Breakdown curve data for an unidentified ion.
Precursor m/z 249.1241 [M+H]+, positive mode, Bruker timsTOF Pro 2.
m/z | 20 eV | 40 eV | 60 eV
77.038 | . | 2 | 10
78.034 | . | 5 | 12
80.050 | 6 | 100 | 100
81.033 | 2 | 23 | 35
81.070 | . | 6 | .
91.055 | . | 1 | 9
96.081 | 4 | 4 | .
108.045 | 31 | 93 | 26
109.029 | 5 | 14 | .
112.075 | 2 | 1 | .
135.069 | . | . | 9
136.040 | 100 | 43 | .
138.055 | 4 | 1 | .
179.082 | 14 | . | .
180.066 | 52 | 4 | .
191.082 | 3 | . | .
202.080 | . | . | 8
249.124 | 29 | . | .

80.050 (C5H6N+) becomes the base peak at high energy, while 136.040 (C7H6NO2+) holds that role at low energy.
{"fragments": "180.066 C9H10NO3+, 179.082 C9H11N2O2+, 136.040 C7H6NO2+, 109.029 C6H5O2+, 108.045 C6H6NO+, 81.033 C5H5O+, 80.050 C5H6N+, 78.034 C5H4N+", "formula": "C13H16N2O3", "smiles": "C1COCC2(CC2)N1C(=O)c1ocnc1C1CC1", "name": "4-(4-cyclopropyl-1,3-oxazole-5-carbonyl)-7-oxa-4-azaspiro[2.5]octane"}
